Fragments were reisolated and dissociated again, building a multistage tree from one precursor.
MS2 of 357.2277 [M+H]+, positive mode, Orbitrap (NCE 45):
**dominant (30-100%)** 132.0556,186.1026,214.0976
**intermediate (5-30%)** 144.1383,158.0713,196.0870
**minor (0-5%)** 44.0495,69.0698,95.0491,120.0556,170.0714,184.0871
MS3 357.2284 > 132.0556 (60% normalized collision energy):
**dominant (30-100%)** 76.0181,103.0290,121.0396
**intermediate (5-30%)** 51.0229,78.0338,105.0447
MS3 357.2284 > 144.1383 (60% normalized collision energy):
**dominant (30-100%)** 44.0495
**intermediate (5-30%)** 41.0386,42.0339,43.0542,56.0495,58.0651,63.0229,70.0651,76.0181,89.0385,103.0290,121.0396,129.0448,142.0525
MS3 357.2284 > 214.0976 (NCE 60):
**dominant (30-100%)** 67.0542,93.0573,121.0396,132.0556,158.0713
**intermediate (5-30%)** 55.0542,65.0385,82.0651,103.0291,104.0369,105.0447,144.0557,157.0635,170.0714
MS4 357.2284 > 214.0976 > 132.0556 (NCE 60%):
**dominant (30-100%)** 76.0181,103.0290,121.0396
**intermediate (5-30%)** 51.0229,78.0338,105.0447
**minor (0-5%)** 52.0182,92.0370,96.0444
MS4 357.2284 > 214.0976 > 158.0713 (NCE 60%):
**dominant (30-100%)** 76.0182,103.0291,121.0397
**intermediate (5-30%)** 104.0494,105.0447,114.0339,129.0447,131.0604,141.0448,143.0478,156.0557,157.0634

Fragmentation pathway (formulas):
C20H29N4O2+ -(C13H23NO2)-> C7H6N3+
C20H29N4O2+ -(C12H11N3O)-> C8H18NO+
C20H29N4O2+ -(C8H17NO)-> C12H12N3O+ -(C5H6O)-> C7H6N3+
C20H29N4O2+ -(C8H17NO)-> C12H12N3O+ -(C3H4O)-> C9H8N3+
1. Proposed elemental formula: C20H28N4O2
2. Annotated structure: CC(C)C1CN(C(=O)C2CCN(c3ccc(C#N)cn3)CC2)CCCO1
